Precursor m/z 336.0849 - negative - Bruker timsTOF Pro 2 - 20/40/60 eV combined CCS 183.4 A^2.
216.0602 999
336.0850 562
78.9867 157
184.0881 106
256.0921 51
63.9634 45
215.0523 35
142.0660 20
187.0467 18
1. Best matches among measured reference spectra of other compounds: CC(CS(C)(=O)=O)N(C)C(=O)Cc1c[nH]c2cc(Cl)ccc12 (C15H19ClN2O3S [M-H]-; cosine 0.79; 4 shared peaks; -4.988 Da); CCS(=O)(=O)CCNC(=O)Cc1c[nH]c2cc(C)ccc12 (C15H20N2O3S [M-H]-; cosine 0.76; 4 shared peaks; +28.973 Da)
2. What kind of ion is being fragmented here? [M-H]-
3. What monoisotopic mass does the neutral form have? 337.0919
4. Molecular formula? C15H19N3O2S2
5. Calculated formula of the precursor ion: C15H18N3O2S2-
6. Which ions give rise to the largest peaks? 216.0602 C11H10N3S-; 184.0881 C11H10N3-; 78.9867 CH3O2S-
7. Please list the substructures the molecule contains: sulfone, thioether, benzene ring
8. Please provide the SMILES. CS(=O)(=O)CCCSc1n[nH]c(-c2ccc3c(c2)CCC3)n1
